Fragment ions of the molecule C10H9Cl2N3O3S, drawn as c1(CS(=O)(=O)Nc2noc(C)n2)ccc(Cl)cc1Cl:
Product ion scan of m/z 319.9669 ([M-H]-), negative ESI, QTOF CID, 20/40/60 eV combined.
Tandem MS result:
strong (>30%): 158.9771 222.9392 319.9667
medium (5-30%): 262.9452
weak (<5%): 97.0277
